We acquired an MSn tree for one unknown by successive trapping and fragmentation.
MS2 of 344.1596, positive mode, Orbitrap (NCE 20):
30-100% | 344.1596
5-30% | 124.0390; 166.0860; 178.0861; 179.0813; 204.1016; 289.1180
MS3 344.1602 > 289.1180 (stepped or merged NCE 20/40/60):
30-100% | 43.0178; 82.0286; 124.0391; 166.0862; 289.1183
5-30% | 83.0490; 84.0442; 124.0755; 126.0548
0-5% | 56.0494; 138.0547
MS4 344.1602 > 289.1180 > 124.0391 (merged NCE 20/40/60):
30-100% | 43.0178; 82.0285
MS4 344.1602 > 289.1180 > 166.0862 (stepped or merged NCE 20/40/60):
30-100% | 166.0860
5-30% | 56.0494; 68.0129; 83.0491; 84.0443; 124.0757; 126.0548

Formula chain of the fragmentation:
C18H22N3O4+ -(C3H5N)-> C15H17N2O4+ -(C9H11NO2)-> C6H6NO2+
C18H22N3O4+ -(C3H5N)-> C15H17N2O4+ -(C6H5NO2)-> C9H12NO2+
adduct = [M+H]+
formula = C18H21N3O4
smiles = Cc1noc(C)c1C(=O)N1CC(Oc2cc(C)n(C3CC3)c(=O)c2)C1
